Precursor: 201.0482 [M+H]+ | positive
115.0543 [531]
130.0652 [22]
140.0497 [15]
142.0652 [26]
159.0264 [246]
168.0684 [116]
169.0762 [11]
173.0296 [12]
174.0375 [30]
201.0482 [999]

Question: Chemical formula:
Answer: C11H8N2S
Question: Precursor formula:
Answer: C11H9N2S+
Question: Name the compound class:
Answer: Organoheterocyclic compounds / Naphthothiazoles
Question: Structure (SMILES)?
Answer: Nc1nc2c(ccc3ccccc32)s1
Question: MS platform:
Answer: Orbitrap ID-X
Question: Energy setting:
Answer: NCE 20/60 merged
